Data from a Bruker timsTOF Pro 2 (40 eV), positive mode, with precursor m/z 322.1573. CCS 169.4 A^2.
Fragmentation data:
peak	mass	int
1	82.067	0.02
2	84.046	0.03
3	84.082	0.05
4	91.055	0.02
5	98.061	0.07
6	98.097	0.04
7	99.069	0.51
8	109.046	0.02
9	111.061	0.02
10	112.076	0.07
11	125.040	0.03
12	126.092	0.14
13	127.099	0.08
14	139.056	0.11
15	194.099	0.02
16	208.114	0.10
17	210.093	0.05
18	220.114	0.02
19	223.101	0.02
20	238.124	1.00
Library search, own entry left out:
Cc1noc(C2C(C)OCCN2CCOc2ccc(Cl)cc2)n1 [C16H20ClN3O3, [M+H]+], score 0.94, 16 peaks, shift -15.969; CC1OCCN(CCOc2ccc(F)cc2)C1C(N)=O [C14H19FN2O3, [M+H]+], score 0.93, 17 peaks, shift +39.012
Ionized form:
[M+H]+
Which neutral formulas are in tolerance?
C18H24ClNO2 (+1.5 ppm), C16H20FN3O3 (+3.6 ppm), C24H19N (-5.4 ppm), C14H28NO3PS (-8.5 ppm), C13H22ClF2N5 (-9.8 ppm); 36 CHNOPSFCl formulas within 10 ppm
Anyone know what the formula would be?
C16H20FN3O3
Precursor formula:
C16H21FN3O3+
Key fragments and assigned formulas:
238.124 C13H17FNO2+, 208.114 C12H15FNO+, 139.056 C8H8FO+, 126.092 C7H12NO+, 99.069 C5H9NO+
Q: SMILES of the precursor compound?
Cc1noc(C2C(C)OCCN2CCOc2ccccc2F)n1
